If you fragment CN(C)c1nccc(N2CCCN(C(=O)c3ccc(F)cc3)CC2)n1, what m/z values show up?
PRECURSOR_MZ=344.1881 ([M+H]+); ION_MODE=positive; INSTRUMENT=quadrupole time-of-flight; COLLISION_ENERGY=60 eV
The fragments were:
strong (>30%): 95.0299 [C6H4F+] 123.0253 [C7H4FO+]
medium (5-30%): 75.0240 122.0721
weak (<5%): 74.0160 108.0562 151.0984 [C7H11N4+]
Ion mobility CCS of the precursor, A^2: 176.2
